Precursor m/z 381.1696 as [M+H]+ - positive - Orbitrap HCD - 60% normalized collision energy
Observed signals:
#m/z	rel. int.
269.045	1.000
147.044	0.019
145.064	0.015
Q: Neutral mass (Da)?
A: 380.1624
Q: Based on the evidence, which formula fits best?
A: C23H24O5
Q: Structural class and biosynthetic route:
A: Shikimates and Phenylpropanoids / Xanthones
Q: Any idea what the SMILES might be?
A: CC(C)=CCc1c(O)c(CC=C(C)C)c2oc3c(O)cccc3c(=O)c2c1O
Q: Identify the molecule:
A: 8-Desoxygartanin
Q: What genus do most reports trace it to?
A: Garcinia
